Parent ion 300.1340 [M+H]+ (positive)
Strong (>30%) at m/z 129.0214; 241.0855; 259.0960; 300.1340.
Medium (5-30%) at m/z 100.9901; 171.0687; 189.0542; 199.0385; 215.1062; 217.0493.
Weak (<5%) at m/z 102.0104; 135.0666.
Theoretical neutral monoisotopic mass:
299.1261
Best-fit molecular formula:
C11H18ClN7O
Annotated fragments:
241.0855 C10H14ClN4O+, 215.1062 C9H16ClN4+, 199.0385 C7H8ClN4O+
Compound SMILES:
CCN(c1nc(N)c(C(=O)N=C(N)N)nc1Cl)C(C)C
Molecule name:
EIPA
Instrument:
Orbitrap ID-X
Collision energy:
merged NCE 20/30/60
